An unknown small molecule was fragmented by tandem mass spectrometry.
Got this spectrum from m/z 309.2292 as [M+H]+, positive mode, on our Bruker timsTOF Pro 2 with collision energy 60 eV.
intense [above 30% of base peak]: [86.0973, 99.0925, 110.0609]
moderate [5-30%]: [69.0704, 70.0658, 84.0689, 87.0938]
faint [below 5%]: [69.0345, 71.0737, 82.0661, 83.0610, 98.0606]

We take [M+H]+, so the intact neutral weighs 309.2292 - 1.0073 = 308.2219 Da.
Mass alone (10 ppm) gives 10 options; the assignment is C16H28N4O2, error +2.3 ppm, RDBE 5.
Observed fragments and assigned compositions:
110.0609 C6H8NO+, loss of C10H21N3O
99.0925 C5H11N2+, loss of C11H18N2O2
86.0973 C5H12N+, loss of C11H17N3O2
84.0689 C4H8N2+, loss of C12H21N2O2
70.0658 C4H8N+, loss of C12H21N3O2
Rough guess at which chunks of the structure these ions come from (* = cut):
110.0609 *Cc1nc(C)c(C)o1
99.0925 *CN1CCN(*)CC1
86.0973 *C(N)C(C)(C)C
84.0689 *N1CCN(*)CC1
What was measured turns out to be Cc1nc(CN2CCN(C(=O)C(N)C(C)(C)C)CC2)oc1C, i.e. C16H28N4O2.
